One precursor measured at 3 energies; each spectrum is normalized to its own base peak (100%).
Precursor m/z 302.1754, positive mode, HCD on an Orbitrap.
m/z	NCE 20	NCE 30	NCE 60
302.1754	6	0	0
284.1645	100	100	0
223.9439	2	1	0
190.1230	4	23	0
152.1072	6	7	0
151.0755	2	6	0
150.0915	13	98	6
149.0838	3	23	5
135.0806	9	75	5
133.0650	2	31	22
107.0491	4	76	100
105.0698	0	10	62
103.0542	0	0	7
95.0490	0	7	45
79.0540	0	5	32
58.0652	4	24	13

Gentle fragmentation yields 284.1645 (C18H22NO2+) as the main ion, while stronger fragmentation makes 107.0491 (C7H7O+) the main ion.
{"adduct": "[M+H]+", "fragments": "284.1645 C18H22NO2+; 190.1230 C12H16NO+; 150.0915 C9H12NO+; 149.0838 C9H11NO+; 135.0806 C9H11O+; 133.0650 C9H9O+; 107.0491 C7H7O+; 105.0698 C8H9+", "formula": "C18H23NO3", "class": "Benzene and substituted derivatives / Phenylpropanes", "smiles": "CC(COc1ccccc1)NC(C)C(O)c1ccc(O)cc1", "name": "isoxsuprine"}
